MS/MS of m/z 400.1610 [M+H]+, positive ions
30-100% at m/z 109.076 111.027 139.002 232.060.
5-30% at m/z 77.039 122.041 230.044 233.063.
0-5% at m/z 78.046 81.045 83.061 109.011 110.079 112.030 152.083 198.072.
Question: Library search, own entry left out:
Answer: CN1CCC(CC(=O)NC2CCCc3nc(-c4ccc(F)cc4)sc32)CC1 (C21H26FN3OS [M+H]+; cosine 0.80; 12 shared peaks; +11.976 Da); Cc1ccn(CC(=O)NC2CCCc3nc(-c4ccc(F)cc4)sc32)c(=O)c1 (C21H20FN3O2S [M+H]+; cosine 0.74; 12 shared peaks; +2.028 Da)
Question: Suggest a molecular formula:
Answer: C20H22FN5OS
Question: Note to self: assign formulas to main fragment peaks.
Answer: 232.060 C13H11FNS+, 109.076 C6H9N2+, 77.039 C6H5+
Question: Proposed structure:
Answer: c1cc(F)ccc1-c1nc2c(s1)C(NC(=O)NC(C)c1nccn1C)CCC2
Question: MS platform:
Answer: Bruker timsTOF Pro 2
Question: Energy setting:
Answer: 60 eV
Question: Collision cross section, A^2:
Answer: 197.7
